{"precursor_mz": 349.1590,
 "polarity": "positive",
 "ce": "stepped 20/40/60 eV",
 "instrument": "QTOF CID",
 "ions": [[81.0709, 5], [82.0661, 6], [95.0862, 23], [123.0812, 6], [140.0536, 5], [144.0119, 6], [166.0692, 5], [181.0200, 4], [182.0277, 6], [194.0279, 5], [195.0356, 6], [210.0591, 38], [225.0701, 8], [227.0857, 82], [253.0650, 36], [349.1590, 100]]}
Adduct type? [M+H]+
Which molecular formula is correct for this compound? C18H24N2O3S
Identify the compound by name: 2-{1-[2-(cyclohex-1-en-1-yl)acetyl]piperidin-4-yl}-4-methyl-1,3-thiazole-5-carboxylic acid
SMILES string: Cc1nc(C2CCN(C(=O)CC3=CCCCC3)CC2)sc1C(=O)O
